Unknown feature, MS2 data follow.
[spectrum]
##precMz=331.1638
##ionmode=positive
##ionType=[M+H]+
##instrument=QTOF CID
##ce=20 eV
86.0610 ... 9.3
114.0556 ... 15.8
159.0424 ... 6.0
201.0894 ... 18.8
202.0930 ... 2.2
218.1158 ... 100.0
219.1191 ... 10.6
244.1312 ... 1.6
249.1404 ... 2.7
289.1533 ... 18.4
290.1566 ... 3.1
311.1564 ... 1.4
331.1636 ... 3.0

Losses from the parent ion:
C2H2O (ketene) to 289.1533
MolecularFormula:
C16H21F3N2O2
Structure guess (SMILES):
CC(=O)NC(C)C(=O)NCC(C)(C)c1cccc(C(F)(F)F)c1
